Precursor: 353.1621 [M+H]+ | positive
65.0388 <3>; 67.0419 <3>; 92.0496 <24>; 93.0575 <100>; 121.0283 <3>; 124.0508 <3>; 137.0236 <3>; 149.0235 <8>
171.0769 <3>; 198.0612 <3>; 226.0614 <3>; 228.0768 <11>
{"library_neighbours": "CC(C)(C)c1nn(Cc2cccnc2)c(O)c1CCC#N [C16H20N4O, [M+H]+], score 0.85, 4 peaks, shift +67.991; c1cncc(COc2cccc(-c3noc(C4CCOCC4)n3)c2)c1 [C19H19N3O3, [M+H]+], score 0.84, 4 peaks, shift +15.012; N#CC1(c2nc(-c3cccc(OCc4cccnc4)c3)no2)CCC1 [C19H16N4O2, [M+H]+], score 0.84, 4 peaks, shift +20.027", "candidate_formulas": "C12H20N10OS (+1.7 ppm), C19H20N4O3 (+3.6 ppm), C10H23F3N4O6 (-6.1 ppm), C14H20F4N4O2 (+7.3 ppm), C16H22ClFN6 (-8.6 ppm); 56 CHNOPSFCl formulas within 10 ppm", "formula": "C19H20N4O3", "precursor_ion": "C19H21N4O3+", "fragments": "228.0768 C12H10N3O2+, 93.0575 C6H7N+, 92.0496 C6H6N+", "smiles": "C(C)Oc1cc(C(=O)Nc2ccn(C)n2)ccc1OCc1ccncc1", "name": "3-ethoxy-N-(1-methyl-1H-pyrazol-3-yl)-4-[(pyridin-4-yl)methoxy]benzamide", "instrument": "Bruker timsTOF Pro 2", "collision_energy": "60 eV", "ccs": "195.1"}
